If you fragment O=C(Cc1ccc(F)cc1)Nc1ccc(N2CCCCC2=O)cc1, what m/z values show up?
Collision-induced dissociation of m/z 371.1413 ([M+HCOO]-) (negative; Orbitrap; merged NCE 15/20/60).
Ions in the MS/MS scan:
strong: 325.136
medium: 44.998, 109.045
weak: 135.024
